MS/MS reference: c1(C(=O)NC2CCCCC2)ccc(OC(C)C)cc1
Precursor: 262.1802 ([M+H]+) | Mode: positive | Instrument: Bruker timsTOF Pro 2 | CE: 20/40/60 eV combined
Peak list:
strong (>30%): 121.029 [C7H5O2+] 138.056 [C7H8NO2+] 262.181 [C16H24NO2+]
medium (5-30%): 77.039 [C6H5+] 93.034 [C6H5O+] 95.050 [C6H7O+] 163.076 [C10H11O2+] 180.103 [C10H14NO2+] 220.134 [C13H18NO2+]
weak (<5%): 120.045 [C7H6NO+]
